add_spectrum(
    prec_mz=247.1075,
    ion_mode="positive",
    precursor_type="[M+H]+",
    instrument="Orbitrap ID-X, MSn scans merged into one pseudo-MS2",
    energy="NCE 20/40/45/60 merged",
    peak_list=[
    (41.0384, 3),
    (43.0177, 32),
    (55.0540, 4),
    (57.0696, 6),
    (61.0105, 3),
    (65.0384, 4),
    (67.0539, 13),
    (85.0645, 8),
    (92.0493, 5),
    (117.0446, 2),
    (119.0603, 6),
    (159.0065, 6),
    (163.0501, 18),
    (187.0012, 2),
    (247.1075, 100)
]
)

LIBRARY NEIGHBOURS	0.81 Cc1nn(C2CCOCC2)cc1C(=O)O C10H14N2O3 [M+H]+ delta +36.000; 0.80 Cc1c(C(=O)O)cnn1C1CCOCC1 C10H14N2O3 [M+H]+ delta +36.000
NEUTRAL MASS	246.1004
FORMULA	C13H14N2O3
SMILES	O=C(O)c1ccc2c(c1)ncn2CC1CCCO1
